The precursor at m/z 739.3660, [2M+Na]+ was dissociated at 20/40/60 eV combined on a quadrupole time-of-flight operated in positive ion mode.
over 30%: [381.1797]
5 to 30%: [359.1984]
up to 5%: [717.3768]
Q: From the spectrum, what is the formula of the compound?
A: C20H26N2O4
